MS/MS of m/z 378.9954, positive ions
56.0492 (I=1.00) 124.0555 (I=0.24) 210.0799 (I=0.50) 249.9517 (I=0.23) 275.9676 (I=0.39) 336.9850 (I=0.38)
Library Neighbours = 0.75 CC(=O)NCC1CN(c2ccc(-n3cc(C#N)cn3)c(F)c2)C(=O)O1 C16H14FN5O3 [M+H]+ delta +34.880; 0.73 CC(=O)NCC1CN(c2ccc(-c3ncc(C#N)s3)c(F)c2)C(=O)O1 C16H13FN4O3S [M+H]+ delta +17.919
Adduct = [M+H]+
Formula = C12H12FIN2O3
Precursor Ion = C12H13FIN2O3+
Fragments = 336.9850 C10H11FIN2O2+, 275.9676 C9H8FIN+, 249.9517 C7H6FIN+, 210.0799 C10H11FN2O2+, 124.0555 C7H7FN+, 56.0492 C3H6N+
Smiles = CC(=O)NCC1CN(c2ccc(I)c(F)c2)C(=O)O1
Instrument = Orbitrap ID-X
Collision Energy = NCE 30%
